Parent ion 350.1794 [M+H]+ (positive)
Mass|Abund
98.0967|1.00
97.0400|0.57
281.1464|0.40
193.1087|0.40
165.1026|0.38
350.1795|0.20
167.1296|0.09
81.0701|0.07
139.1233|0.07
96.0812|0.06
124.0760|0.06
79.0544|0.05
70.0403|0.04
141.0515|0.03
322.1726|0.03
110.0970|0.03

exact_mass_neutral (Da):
349.1714
What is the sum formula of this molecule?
C17H21F2N5O
Composition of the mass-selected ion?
C17H22F2N5O+
Which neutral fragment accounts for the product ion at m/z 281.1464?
C2H3N3
SMILES:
O=C(NCCc1ccc(F)c(F)c1)N1CCC(Cn2ccnn2)CC1
Which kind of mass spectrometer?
Bruker timsTOF Pro 2
Which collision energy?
stepped 20/40/60 eV
CCS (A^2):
170.9
